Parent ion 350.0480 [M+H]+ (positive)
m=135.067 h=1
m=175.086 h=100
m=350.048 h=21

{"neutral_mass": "349.0400", "candidate_formulas": "C14H12ClN5O2S (+2.0 ppm), C20H7N5S (-4.3 ppm), C9H6F3N7O5 (+7.1 ppm), C12H11ClF3N5S (+9.0 ppm); 114 CHNOPSFCl formulas within 10 ppm", "formula": "C14H12ClN5O2S", "smiles": "Cc1ccc(-n2nccc2NS(=O)(=O)c2cccc(Cl)c2)nn1", "name": "3-chloro-N-[1-(6-methylpyridazin-3-yl)-1H-pyrazol-5-yl]benzene-1-sulfonamide", "instrument": "Bruker timsTOF Pro 2", "collision_energy": "20 eV", "ccs": "173.4"}
